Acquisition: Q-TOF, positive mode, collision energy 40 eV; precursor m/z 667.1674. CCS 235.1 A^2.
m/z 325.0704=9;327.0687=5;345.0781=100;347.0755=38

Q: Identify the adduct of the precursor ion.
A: [2M+Na]+
Q: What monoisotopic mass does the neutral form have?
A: 322.0884
Q: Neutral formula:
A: C16H16ClFN2O2
